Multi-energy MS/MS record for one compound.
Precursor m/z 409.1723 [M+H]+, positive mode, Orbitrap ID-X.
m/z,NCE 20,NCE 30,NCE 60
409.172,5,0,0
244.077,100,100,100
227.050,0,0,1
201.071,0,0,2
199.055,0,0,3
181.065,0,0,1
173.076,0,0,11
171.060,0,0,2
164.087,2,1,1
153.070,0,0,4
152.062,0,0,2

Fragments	244.077 C14H11FNO2+; 173.076 C12H10F+
Formula	C24H22F2N2O2
Smiles	NC(=O)c1ccc(Oc2ccc(CN3CCCC3c3cccc(F)c3)cc2)c(F)c1
